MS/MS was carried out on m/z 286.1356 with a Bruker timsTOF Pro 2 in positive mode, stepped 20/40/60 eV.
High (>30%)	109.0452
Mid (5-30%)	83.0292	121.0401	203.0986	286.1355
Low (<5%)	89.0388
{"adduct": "[M+H]+", "candidate_formulas": "C16H16FN3O (+2.0 ppm), C8H23N5O2S2 (-3.5 ppm), C14H21FNO2P (-3.8 ppm), C8H20FN5O3S (+4.3 ppm), C13H20FN3OS (-9.8 ppm); 22 CHNOPSFCl formulas within 10 ppm", "formula": "C16H16FN3O", "diagnostic_ions": "109.0452 = fluorobenzyl", "smiles": "C=CCNC(=O)c1ccc(NCc2cccc(F)c2)nc1"}
